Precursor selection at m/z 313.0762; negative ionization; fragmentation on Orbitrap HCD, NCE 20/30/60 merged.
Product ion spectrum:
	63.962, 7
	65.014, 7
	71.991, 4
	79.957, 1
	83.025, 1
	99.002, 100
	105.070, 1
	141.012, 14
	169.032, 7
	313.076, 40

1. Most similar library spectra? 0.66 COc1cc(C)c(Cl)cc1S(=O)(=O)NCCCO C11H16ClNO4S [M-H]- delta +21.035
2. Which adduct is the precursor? [M-H]-
3. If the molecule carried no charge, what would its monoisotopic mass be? 314.0837
4. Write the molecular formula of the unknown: C15H14N4O2S
5. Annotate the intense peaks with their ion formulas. 141.012 C5H5N2OS-; 99.002 C3H3N2S-; 65.014 C3HN2-
6. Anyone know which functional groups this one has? amide; benzene ring; thiazole
7. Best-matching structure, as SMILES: O=C(CCCc1nc(-c2ccccc2)no1)Nc1nccs1
